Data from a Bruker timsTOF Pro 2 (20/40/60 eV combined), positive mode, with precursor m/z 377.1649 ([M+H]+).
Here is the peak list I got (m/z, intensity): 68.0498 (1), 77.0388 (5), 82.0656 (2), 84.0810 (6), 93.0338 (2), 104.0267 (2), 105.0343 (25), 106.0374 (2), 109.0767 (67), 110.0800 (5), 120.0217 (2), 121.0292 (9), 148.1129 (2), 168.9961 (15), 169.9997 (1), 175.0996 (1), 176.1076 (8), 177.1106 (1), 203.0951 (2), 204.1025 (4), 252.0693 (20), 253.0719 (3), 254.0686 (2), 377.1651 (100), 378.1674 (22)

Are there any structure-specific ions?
105.0343 = benzoyl; 84.0810 = tetrahydropyridinium (piperidine type); 77.0388 = phenyl
What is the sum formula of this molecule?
C18H24N4O3S
Unsaturation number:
9
Any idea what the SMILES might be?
Cn1nccc1CCNC(=O)c1cccc(S(=O)(=O)N2CCCCC2)c1
